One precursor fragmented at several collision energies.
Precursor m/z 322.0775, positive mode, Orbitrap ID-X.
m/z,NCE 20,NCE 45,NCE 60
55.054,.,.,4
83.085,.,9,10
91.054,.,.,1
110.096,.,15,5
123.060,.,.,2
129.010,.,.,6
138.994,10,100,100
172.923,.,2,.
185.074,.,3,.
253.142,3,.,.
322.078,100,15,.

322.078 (C15H17ClN3OS+) is most intense at low collision energy but is overtaken by 138.994 (C7H4ClO+) at high collision energy.
1. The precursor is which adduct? [M+H]+
2. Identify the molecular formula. C15H16ClN3OS
3. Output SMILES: O=C(Nc1nnc(C2CCCCC2)s1)c1ccc(Cl)cc1
